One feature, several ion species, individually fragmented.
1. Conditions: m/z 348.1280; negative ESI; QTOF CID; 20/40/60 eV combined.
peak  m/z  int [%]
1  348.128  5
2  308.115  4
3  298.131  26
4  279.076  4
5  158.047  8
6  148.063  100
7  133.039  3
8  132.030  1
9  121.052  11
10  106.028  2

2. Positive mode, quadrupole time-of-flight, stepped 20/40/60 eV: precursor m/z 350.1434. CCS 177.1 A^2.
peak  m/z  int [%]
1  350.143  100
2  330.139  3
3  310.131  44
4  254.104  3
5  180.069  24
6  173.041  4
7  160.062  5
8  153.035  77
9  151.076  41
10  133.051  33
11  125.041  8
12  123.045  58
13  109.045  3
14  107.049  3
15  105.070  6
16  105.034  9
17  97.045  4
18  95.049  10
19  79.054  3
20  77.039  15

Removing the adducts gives 349.1353 from 348.1280 as [M-H]-; 349.1361 from 350.1434 as [M+H]+.
1. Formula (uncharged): C16H17F2N5O2
2. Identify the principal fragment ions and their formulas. from the [M-H]- precursor, 308.115 C16H14N5O2-; 298.131 C15H16N5O2-; 279.076 C14H9N5O2-; 148.063 C6H6N5-; 121.052 C5H5N4-
3. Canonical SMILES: CCOc1cccc(CNc2ncnc3c2cnn3C)c1OC(F)F
